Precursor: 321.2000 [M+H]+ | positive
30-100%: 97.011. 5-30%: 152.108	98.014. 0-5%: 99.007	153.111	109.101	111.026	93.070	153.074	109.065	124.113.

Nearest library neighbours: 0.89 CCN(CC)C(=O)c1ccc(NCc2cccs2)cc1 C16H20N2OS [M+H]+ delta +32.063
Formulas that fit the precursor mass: C18H28N2OS (+1.5 ppm), C14H28N2O6 (-6.3 ppm), C8H23F3N8O2 (+9.7 ppm); 21 CHNOPSFCl formulas within 10 ppm
Elemental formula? C18H28N2OS
Give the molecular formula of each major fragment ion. 152.108 C9H14NO+; 97.011 C5H5S+
Single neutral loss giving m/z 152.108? C9H15NS
Please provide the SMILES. C12CCC(CC(CC(=O)NC(CC(C)C)c3cccs3)C1)N2
Identify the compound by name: 2-{8-azabicyclo[3.2.1]octan-3-yl}-N-[3-methyl-1-(thiophen-2-yl)butyl]acetamide
MS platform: Bruker timsTOF Pro 2
Which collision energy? 40 eV
CCS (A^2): 183.6
